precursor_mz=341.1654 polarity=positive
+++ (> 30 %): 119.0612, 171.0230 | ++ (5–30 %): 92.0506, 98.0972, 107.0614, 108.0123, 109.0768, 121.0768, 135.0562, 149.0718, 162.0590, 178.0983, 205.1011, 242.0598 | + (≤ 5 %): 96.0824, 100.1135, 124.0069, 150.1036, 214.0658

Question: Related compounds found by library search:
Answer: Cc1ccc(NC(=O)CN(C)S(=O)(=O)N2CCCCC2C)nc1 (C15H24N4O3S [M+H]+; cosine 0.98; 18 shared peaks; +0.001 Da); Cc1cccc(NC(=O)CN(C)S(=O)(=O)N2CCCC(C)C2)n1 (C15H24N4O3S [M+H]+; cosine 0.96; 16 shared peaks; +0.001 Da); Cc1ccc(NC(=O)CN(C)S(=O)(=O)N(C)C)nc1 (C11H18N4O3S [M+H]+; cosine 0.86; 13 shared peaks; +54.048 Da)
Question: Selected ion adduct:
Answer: [M+H]+
Question: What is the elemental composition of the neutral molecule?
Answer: C15H24N4O3S
Question: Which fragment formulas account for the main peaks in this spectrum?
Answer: 135.0562 C7H7N2O+, 119.0612 C7H7N2+, 109.0768 C6H9N2+, 107.0614 C6H7N2+, 92.0506 C6H6N+
Question: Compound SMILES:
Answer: Cc1ccc(NC(=O)CN(C)S(=O)(=O)N2CCCC(C)C2)nc1
Question: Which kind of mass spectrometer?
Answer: Bruker timsTOF Pro 2
Question: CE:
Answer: 40 eV
